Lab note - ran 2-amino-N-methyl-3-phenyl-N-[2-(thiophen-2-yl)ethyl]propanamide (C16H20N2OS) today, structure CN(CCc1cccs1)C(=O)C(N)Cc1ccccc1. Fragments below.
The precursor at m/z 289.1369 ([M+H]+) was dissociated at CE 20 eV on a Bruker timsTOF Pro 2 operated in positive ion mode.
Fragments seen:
mz[111.0264]=10 C6H7S+
mz[120.0810]=100 C8H10N+
mz[142.0688]=90 C7H12NS+
mz[179.1183]=10 C10H15N2O+
mz[289.1373]=17 C16H21N2OS+
CCS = 164.1
